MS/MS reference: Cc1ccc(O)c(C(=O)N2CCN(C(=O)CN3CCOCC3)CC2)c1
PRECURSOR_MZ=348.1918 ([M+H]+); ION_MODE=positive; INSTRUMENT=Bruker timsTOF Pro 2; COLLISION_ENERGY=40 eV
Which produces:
100.076 100 C5H10NO+
214.156 15 C10H20N3O2+
135.045 6 C8H7O2+
CCS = 177.0
